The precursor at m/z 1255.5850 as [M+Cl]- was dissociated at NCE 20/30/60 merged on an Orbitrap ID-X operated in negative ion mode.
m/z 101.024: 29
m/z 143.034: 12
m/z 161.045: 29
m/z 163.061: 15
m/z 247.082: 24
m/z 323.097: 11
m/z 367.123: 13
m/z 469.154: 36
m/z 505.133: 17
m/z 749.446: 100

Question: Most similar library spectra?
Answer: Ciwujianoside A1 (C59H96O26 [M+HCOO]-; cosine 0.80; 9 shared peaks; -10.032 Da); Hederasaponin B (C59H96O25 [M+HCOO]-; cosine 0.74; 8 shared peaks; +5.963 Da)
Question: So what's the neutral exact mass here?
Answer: 1220.6190
Question: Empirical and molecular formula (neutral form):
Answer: C59H96O26
Question: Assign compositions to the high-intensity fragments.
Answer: 469.154 C18H29O14-; 161.045 C6H9O5-; 101.024 C4H5O3-
Question: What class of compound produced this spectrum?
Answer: Prenol lipids / Terpene glycosides
Question: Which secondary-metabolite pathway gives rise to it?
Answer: Terpenoids; Triterpenoids
Question: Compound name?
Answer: Anemoside B4
Question: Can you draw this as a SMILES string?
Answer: C=C(C)C1CCC2(C(=O)OC3OC(COC4OC(CO)C(OC5OC(C)C(O)C(O)C5O)C(O)C4O)C(O)C(O)C3O)CCC3(C)C(CCC4C5(C)CCC(OC6OCC(O)C(O)C6OC6OC(C)C(O)C(O)C6O)C(C)(CO)C5CCC43C)C12
Question: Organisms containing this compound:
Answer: Pulsatilla chinensis, Pulsatilla cernua
